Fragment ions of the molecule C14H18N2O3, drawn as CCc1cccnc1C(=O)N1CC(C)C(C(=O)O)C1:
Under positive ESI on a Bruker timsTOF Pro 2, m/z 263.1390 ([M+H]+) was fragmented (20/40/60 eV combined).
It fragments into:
77.040 12
78.035 19
79.055 7
106.066 100
134.061 25
152.071 8
245.129 7
263.140 45
